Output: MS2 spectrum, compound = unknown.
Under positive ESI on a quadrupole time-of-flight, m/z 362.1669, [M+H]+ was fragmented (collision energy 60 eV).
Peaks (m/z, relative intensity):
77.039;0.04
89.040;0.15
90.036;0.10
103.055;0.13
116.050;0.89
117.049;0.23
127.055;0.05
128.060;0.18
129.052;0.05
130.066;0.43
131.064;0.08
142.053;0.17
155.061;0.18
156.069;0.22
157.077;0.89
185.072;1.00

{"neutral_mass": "361.1590", "precursor_ion": "C22H21FN3O+", "formula": "C22H20FN3O", "groups": "amide; benzene ring; pyrazole; aryl fluoride", "smiles": "Cc1ccn(-c2ccc(C(=O)N3CC4(CCC4)c4c(F)cccc43)cc2)n1"}
